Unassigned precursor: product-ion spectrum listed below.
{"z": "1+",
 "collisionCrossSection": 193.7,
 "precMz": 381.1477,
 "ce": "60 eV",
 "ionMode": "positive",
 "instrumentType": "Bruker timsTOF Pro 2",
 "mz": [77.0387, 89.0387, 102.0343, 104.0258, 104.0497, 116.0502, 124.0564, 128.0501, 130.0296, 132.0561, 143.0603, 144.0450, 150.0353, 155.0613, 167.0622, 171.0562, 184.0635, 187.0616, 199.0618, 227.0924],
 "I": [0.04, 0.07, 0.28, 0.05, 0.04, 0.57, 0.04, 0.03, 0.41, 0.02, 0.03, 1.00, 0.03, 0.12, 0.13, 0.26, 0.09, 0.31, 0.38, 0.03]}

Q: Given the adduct [M+H]+, what is the neutral mass? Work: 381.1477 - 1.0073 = 380.1404 Da.
Mass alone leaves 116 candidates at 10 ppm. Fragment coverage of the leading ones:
C16H18F2N6O3 -1.1 ppm, 100%
C10H19F2N10O2P +1.6 ppm, 100%
C19H17FN6O2 +1.9 ppm, 100%
C17H22FN4O3P -2.5 ppm, 100%
C18H22ClFN4O2 -2.9 ppm, 100%
The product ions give C19H17FN6O2 and C16H18F2N6O3 the same support; formula: C19H17FN6O2 (+1.9 ppm, RDBE 14).
Annotated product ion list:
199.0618 C10H7N4O+, loss of C9H11FN2O
187.0616 C9H7N4O+, loss of C10H11FN2O
167.0622 C8H8FN2O+, loss of C11H10N4O
155.0613 C7H8FN2O+, loss of C12H10N4O
102.0343 C7H4N+, loss of C12H14FN5O2
Substructure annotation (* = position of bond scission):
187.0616 *c1nnc2n(*)c(=O)c3ccccc3n12
167.0622 *CNc1ccc(C(N)=O)c(F)c1
155.0613 *Nc1ccc(C(N)=O)c(F)c1
What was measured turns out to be CCn1c(=O)c2ccccc2n2c(CNc3ccc(C(N)=O)c(F)c3)nnc12, i.e. C19H17FN6O2.
